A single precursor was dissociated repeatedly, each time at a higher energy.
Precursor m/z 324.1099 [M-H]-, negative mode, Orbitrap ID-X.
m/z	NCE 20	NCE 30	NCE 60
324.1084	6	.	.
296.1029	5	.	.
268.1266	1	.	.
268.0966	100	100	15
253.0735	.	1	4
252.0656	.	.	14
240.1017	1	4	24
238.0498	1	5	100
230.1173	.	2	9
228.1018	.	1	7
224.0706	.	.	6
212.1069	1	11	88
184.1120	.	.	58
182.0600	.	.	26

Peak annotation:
240.1017 C15H14NO2-, 238.0498 C14H8NO3-, 212.1069 C14H14NO-, 184.1120 C13H14N-, 182.0600 C12H8NO-
Top-ranked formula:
C16H15N5O3
Inferred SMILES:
CC1n2c(=O)c(C(=O)c3nn[nH]n3)c(O)c3cccc(c32)C1(C)C
